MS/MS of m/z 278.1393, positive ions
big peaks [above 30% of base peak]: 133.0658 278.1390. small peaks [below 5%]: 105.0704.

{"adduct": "[M+H]+", "formula": "C15H19NO4", "precursor_ion": "C15H20NO4+", "fragments": "133.0658 C9H9O+", "smiles": "Cc1ccc(C(=O)N2CCC(O)(C(=O)O)CC2)c(C)c1", "instrument": "Bruker timsTOF Pro 2", "collision_energy": "20 eV", "ccs": "163.7"}
